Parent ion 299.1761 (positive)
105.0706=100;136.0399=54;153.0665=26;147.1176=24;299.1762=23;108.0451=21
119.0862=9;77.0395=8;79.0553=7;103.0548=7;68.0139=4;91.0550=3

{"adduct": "[M+H]+", "neutral_mass": "298.1681", "formula": "C18H22N2O2", "groups": "amide, benzene ring", "smiles": "Cc1cccc(C(C)(C)CNC(=O)c2conc2C2CC2)c1", "instrument": "Bruker timsTOF Pro 2", "collision_energy": "20/40/60 eV combined", "ccs": "170.1"}
